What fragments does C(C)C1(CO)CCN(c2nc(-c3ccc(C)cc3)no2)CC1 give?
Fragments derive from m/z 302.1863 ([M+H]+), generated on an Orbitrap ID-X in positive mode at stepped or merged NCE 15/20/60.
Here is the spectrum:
  55.054; 23% (C4H7+)
  56.049; 11% (C3H6N+)
  67.054; 20% (C5H7+)
  69.070; 5% (C5H9+)
  81.070; 6% (C6H9+)
  88.039; 5%
  109.101; 9% (C8H13+)
  114.055; 6%
  126.128; 36% (C8H16N+)
  170.118; 100%
  302.187; 44% (C17H24N3O2+)
